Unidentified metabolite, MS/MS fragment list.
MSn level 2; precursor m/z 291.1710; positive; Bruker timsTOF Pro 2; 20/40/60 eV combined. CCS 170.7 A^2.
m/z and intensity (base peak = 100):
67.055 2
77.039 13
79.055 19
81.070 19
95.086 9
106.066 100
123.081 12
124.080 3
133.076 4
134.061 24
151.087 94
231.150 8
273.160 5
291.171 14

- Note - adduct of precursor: [M+H]+
- Calc. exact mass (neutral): 290.1630
- Elemental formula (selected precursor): C16H23N2O3+
- For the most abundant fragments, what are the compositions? 151.087 C8H11N2O+, 134.061 C8H8NO+, 106.066 C7H8N+
- Label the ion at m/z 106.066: C7H8N+
- Interpret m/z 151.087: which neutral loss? C8H12O2
- State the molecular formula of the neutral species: C16H22N2O3
- Equivalents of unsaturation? 7
- What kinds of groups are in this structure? carboxylic acid, amide, pyridine
- Structure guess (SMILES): CCc1ccnc(C(=O)NC2(CC(=O)O)CCCCC2)c1
